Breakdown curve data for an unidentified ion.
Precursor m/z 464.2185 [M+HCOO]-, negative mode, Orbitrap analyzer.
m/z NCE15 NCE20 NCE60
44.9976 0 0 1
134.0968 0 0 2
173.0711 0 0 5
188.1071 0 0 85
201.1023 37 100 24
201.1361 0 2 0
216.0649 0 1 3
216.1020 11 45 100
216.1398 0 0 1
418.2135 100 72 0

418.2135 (C25H28N3O3-) rules the low-energy spectrum, and 216.1020 (C13H14NO2-) rules the high-energy one.
Which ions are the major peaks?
418.2135 C25H28N3O3-; 216.1020 C13H14NO2-
Empirical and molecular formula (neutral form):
C25H29N3O3
Which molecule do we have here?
1-(3-CYCLOBUTANEAMIDOPHENYL)-5-OXO-N-[4-(PROPAN-2-YL)PHENYL]PYRROLIDINE-3-CARBOXAMIDE
Please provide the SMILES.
CC(C)c1ccc(NC(=O)C2CC(=O)N(c3cccc(NC(=O)C4CCC4)c3)C2)cc1
